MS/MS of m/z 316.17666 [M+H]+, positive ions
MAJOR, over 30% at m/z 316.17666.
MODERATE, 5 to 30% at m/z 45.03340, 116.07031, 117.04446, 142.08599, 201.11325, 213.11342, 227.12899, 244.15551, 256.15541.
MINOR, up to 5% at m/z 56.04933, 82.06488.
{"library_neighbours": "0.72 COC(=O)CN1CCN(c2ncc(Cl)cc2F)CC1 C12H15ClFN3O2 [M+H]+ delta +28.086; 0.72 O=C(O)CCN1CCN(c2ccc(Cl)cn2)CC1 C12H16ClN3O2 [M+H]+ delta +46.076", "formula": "C16H21N5O2", "fragments": "201.11325 C11H13N4+; 116.07031 C5H10NO2+; 45.03340 C2H5O+", "smiles": "COCC(=O)N1CCN(c2cc(-n3cccc3)nc(C)n2)CC1", "instrument": "Orbitrap ID-X", "collision_energy": "NCE 20/45/60 merged"}
